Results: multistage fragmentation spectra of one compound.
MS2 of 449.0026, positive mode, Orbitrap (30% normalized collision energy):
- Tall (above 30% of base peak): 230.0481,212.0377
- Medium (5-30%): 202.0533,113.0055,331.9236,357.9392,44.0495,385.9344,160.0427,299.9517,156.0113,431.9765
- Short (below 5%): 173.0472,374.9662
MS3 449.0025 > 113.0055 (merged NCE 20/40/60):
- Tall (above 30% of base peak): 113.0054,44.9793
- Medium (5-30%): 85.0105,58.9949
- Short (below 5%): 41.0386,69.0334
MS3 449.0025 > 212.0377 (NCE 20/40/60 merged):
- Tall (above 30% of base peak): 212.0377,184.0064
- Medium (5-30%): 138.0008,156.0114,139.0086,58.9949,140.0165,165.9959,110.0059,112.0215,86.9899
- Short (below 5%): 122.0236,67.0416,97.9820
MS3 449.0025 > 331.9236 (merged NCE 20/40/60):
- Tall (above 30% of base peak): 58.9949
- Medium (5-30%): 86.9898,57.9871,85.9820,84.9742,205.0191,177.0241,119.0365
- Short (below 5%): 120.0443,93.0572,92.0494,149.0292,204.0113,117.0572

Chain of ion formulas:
C15H18IN2O4S+ -(C10H13IN2O3)-> C5H5OS+
C15H18IN2O4S+ -(C6H8INO)-> C9H10NO3S+
C15H18IN2O4S+ -(C5H11NO2)-> C10H7INO2S+
ADDUCT: [M+H]+
FORMULA: C15H17IN2O4S
SMILES: CCOC(=O)C(N)CSC1CC(=O)N(c2ccc(I)cc2)C1=O
